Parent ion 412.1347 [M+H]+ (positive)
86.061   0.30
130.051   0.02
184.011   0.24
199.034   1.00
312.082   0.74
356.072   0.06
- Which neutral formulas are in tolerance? C18H22FN3O5S (+2.4 ppm), C15H27Cl2N5O2S (+2.9 ppm), C13H20F3N7O3S (-6.4 ppm), C16H30NO5PS2 (-7.0 ppm), C16H22ClN7O2S (+7.3 ppm); 172 CHNOPSFCl formulas within 10 ppm
- Neutral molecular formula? C18H22FN3O5S
- What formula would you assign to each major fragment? 356.072 C14H15FN3O5S+; 312.082 C13H15FN3O3S+; 199.034 C8H8FN2OS+; 184.011 C7H5FN2OS+; 86.061 C4H8NO+
- Losses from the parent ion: C4H8 (butene) to 356.072; C5H8O2 (a Boc group, as isobutene + CO2) to 312.082
- Can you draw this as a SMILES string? COc1cc(F)cc2sc(NC(=O)C3COCCN3C(=O)OC(C)(C)C)nc12
- Instrument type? Bruker timsTOF Pro 2
- Which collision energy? stepped 20/40/60 eV
- CCS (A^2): 197.8
